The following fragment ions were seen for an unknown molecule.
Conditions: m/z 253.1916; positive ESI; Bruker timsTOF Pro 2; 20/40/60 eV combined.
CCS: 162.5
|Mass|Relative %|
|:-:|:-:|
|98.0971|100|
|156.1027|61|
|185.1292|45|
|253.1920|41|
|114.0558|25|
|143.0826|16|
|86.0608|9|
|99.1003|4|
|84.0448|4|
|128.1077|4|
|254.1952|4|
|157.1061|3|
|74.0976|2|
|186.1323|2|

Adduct [M+H]+ -> M = 253.1916 - 1.0073 = 252.1843 Da
The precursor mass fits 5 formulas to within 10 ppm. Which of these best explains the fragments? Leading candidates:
C7H24N8S -0.6 ppm, 75%
C14H24N2O2 +2.2 ppm, 95%
C11H25FN2O3 -2.4 ppm, 1%
C9H25ClN6 +5.6 ppm, 1%
C7H21FN8O +8.3 ppm, 41%
Peak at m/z 114.0558: consistent with C5H8NO2+ from C14H24N2O2, impossible for C7H24N8S.
The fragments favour C14H24N2O2 (+2.2 ppm; RDBE 4).
Peak-by-peak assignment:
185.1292 C9H17N2O2+, loss of C5H8
156.1027 C8H14NO2+, loss of C6H11N
143.0826 C6H11N2O2+, loss of C8H14
114.0558 C5H8NO2+, loss of C9H17N
98.0971 C6H12N+, loss of C8H13NO2
86.0608 C4H8NO+, loss of C10H17NO
84.0448 C4H6NO+, loss of C10H19NO
Substructure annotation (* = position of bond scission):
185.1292 *N1CC(C(=O)N(C)C(C)C)CC1=O
156.1027 *C(=O)CC(*)C(=O)N(C)C(C)C
143.0826 *N(C)C(=O)C1CC(=O)N(*)C1
114.0558 *C(=O)C1CC(=O)N(*)C1
Assigned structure C(=O)(C1CC(=O)N(C2CCCC2)C1)N(C)C(C)C; molecular formula C14H24N2O2.
